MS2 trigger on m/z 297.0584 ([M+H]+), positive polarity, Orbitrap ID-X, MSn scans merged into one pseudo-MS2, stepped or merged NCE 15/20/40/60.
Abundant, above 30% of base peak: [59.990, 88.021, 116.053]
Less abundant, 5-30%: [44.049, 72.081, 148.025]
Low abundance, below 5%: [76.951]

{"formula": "C10H20N2S4", "class": "Organonitrogen compounds / Amines", "name": "disulfiram", "smiles": "CCN(CC)C(=S)SSC(=S)N(CC)CC"}
